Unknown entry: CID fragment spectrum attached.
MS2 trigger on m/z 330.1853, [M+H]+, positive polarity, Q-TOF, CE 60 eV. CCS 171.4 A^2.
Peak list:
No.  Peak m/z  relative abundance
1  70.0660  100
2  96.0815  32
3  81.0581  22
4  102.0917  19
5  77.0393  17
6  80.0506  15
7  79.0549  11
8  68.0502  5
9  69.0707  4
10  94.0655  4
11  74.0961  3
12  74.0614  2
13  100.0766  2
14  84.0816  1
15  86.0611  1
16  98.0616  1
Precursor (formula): C15H28N3O3S+. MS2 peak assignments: 96.0815 C6H10N+; 81.0581 C5H7N+; 70.0660 C4H8N+. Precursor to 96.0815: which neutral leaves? C9H18N2O3S. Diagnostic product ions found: 70.0660 = pyrrolinium (proline/pyrrolidine immonium). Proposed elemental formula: C15H27N3O3S. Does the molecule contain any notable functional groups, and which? amide, nitrile, sulfonamide, pyrrolidine. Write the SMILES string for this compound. CCN(CC)C(=O)C1CCCN1S(=O)(=O)CC(C)(C)CC#N.
